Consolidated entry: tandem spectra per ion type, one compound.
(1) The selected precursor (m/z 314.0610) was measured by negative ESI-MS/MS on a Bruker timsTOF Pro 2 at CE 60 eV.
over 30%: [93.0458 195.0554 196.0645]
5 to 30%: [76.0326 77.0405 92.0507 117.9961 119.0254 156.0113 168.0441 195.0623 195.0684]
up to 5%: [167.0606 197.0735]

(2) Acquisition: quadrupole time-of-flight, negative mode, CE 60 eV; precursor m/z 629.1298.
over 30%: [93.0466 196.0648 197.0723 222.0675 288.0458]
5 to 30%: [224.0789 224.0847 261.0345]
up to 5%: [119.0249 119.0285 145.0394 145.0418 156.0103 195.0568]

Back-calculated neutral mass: 315.0683 from 314.0610 as [M-H]-, 315.0685 from 629.1298 as [2M-H]-.
{"formula": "C15H13N3O3S", "fragments": "from the [2M-H]- precursor, 197.0723 C12H9N2O-; 119.0249 C6H3N2O-; 93.0466 C5H5N2-", "smiles": "C#CCNS(=O)(=O)c1cccc(C(=O)Nc2ccncc2)c1"}
